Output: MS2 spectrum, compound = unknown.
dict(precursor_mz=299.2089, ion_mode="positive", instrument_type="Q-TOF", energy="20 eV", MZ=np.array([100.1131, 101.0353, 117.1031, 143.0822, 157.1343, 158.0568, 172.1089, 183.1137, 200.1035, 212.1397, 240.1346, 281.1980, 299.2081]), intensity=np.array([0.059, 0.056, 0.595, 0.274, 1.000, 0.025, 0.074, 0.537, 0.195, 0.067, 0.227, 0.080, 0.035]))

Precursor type [M+H]+; M(neutral) = 299.2089 - 1.0073 = 298.2016 Da.
We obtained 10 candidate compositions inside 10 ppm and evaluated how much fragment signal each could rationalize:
C14H26N4O3 +3.8 ppm, 100%
C9H27ClN8O +6.7 ppm, 56%
C8H27N8O2P +7.3 ppm, 87%
C9H24F2N8O -8.4 ppm, 69%
C19H26N2O -9.7 ppm, 52%
Fragment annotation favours C14H26N4O3, with a +3.8 ppm error and RDBE of 4.
Proposed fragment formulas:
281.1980 C14H25N4O2+, loss of water (H2O)
240.1346 C11H18N3O3+, loss of C3H9N
200.1035 C8H14N3O3+, loss of C6H13N
183.1137 C9H15N2O2+, loss of C5H12N2O
157.1343 C8H17N2O+, loss of C6H10N2O2
143.0822 C6H11N2O2+, loss of C8H16N2O
117.1031 C5H13N2O+, loss of C9H14N2O2
Assigned: 2-({[(cyclohexylcarbamoyl)methyl]carbamoyl}amino)-N-(propan-2-yl)acetamide / C14H26N4O3 / C1CCCC(NC(=O)CNC(=O)NCC(=O)NC(C)C)C1
